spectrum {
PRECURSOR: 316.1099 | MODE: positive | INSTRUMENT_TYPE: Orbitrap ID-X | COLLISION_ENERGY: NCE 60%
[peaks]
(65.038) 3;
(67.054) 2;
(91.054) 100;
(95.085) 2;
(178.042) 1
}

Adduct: [M+H]+
Neutral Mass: 315.1026
Candidate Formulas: C18H18ClNO2 (+0.1 ppm), C9H20ClFN5O2P (-0.3 ppm), C11H17F4N3OS (-0.7 ppm), C10H22ClN3O4S (+2.1 ppm); 24 CHNOPSFCl formulas within 5 ppm
Formula: C18H18ClNO2
Fragments: 91.054 C7H7+
Groups: carboxylic acid, tertiary amine, benzene ring, pyrrolidine, aryl chloride
Smiles: O=C(O)C1CN(Cc2ccccc2)CC1c1ccc(Cl)cc1
